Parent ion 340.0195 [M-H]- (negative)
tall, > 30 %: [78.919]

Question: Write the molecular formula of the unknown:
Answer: C14H16BrNO4
Question: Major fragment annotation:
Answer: 78.919 Br-
Question: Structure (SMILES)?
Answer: COc1ccc(C(C)NC(=O)C2(C(=O)O)CC2)cc1Br
Question: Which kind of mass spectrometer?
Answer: Bruker timsTOF Pro 2
Question: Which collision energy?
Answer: 60 eV
Question: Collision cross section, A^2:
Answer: 178.7
